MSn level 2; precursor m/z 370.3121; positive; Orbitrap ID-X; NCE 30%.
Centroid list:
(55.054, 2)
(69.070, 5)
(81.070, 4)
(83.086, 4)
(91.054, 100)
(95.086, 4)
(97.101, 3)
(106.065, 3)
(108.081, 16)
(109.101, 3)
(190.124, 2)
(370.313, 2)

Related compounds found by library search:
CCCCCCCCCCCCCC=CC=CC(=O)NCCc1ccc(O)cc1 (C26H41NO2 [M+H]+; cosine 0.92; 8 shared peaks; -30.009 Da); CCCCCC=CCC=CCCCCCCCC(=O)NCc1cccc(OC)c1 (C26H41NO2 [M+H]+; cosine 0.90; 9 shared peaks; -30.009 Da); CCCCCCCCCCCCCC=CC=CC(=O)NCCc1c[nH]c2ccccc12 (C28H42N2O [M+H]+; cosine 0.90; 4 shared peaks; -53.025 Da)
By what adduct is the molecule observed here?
[M+H]+
Formula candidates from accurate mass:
C22H40FNO2 (+1.4 ppm), C25H39NO (+4.5 ppm), C22H43NOS (-4.6 ppm)
Composition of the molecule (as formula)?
C25H39NO
Major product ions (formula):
108.081 C7H10N+, 95.086 C7H11+, 91.054 C7H7+, 83.086 C6H11+, 69.070 C5H9+
Biosynthetic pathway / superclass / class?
Fatty acids / Fatty amides
Translate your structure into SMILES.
c1cccc(CNC(=O)CCCCCCCC=CCC=CCCCCC)c1
Compound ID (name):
N-Benzyl Linoleamide
